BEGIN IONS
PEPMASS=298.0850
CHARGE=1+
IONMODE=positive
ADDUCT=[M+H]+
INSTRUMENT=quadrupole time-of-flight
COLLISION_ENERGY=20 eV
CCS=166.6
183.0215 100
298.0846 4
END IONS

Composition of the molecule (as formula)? C14H16ClNO4. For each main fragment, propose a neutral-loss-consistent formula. 183.0215 C9H8ClO2+. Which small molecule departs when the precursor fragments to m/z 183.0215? C5H9NO2. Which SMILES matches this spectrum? O=C(O)C1CCCN1Cc1cc(Cl)c2c(c1)OCCO2.
